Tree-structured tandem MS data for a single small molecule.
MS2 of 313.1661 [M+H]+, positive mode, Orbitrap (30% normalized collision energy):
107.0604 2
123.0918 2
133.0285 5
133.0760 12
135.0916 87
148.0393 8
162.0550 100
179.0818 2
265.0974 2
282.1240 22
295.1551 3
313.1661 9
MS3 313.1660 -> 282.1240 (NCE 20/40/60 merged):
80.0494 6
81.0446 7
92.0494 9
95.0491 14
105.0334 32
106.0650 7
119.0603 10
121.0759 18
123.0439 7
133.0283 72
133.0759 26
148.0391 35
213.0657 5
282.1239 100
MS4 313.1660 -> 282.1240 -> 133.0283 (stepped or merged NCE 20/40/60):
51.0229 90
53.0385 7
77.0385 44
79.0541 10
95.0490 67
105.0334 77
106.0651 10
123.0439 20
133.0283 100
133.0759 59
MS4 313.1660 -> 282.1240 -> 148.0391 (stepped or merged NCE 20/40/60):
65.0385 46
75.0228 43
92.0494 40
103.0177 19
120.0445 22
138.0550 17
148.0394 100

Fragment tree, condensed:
C17H21N4O2+ -(CH5N)-> C16H16N3O2+ -(C8H11N3)-> C8H5O2+
C17H21N4O2+ -(CH5N)-> C16H16N3O2+ -(C8H10N2)-> C8H6NO2+
What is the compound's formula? C17H20N4O2. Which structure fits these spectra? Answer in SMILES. C1CCN(C(=O)c2cccc(C(=O)NC)c2)C(c2ccn[nH]2)C1.
